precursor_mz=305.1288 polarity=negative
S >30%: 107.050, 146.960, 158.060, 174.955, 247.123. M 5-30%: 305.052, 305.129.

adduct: [M-H]-
candidate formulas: C16H22ClF3 (-0.4 ppm), C19H18N2O2 (-2.5 ppm), C12H15FN8O (+2.6 ppm), C8H20F2N4O6 (+3.2 ppm), C12H18N8S (-4.7 ppm); 16 CHNOPSFCl formulas within 5 ppm
formula: C19H18N2O2
instrument: Orbitrap ID-X
collision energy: NCE 30%
